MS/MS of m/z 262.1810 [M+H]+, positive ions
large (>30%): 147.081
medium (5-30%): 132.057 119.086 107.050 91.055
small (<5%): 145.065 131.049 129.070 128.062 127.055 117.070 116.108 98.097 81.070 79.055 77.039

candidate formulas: C9H23N7S (+0.6 ppm), C13H24FNO3 (-1.1 ppm), C16H23NO2 (+3.2 ppm); 6 CHNOPSFCl formulas within 10 ppm
formula: C16H23NO2
fragments: 147.081 C10H11O+, 132.057 C9H8O+, 129.070 C10H9+, 119.086 C9H11+, 107.050 C7H7O+, 91.055 C7H7+
smiles: C1CCC(CNC2CCCc3ccc(O)cc32)C1O
instrument: Bruker timsTOF Pro 2
collision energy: 40 eV
ccs: 165.0
